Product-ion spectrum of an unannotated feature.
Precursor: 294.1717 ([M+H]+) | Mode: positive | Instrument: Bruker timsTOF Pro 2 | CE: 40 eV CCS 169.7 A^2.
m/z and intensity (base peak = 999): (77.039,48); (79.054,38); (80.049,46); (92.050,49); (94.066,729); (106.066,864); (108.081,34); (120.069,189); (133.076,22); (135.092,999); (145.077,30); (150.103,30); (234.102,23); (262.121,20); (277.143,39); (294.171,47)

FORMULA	C17H19N5
GROUPS	aniline nitrogen, benzene ring, pyridine, pyrimidine
SMILES	Cc1ccc2ncnc(NCc3cccc(N(C)C)n3)c2c1
